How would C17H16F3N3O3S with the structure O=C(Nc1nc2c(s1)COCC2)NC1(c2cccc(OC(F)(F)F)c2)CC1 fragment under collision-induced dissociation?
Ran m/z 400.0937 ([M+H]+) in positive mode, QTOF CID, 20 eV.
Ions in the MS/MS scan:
weak (up to 5%) | 244.0586, 357.0881
medium (5 to 30%) | 127.0330 [C5H7N2S+]
strong (over 30%) | 157.0434 [C6H9N2OS+], 183.0226, 218.0792 [C10H11F3NO+], 400.0943 [C17H17F3N3O3S+]
